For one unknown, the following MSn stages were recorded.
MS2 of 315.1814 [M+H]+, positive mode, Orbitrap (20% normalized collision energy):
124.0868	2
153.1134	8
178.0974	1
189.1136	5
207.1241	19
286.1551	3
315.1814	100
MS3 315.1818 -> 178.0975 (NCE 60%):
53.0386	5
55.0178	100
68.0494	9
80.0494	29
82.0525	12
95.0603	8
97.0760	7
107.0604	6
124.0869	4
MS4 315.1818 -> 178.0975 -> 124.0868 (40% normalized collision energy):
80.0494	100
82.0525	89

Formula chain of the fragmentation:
C17H23N4O2+ -(C8H11NO)-> C9H12N3O+ -(C3H2O)-> C6H10N3+
Formula	C17H22N4O2
Smiles	Cc1cccc(OCCC(=O)Nc2cn[nH]c2C2CCNC2)c1
Name	3-(3-methylphenoxy)-N-[5-(pyrrolidin-3-yl)-1H-pyrazol-4-yl]propanamide
